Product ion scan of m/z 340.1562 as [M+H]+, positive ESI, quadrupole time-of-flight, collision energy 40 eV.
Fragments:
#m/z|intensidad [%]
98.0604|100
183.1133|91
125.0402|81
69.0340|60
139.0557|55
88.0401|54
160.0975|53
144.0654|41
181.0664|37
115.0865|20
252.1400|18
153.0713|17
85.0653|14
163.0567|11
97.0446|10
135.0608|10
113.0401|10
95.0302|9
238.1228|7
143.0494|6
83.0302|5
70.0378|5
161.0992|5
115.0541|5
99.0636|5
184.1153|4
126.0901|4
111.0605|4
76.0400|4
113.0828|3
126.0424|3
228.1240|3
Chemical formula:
C17H22FNO5
Assigned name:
2-[4-(2-fluorophenoxy)-N-(oxan-4-yl)butanamido]acetic acid
What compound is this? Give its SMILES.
O=C(O)CN(C(=O)CCCOc1ccccc1F)C1CCOCC1
